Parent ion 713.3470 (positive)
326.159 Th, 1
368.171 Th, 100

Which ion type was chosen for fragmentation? [2M+Na]+. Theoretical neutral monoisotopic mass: 345.1801. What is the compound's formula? C17H23N5O3. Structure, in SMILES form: CC(=O)NC1(c2nc(C)no2)CCN(C(=O)c2cccn2C(C)C)C1. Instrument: Bruker timsTOF Pro 2. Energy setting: 60 eV. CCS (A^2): 264.2.
